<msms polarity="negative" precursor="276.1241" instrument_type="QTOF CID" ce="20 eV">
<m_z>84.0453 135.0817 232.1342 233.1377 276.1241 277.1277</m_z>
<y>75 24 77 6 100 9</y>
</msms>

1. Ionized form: [M-H]-
2. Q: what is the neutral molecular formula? C15H19NO4
3. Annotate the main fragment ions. 232.1342 C14H18NO2-; 135.0817 C9H11O-; 84.0453 C4H6NO-
4. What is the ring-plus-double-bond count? 7
5. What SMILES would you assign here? O=C(O)C1(C(=O)NCCc2ccc(C)c(OC)c2)CC1
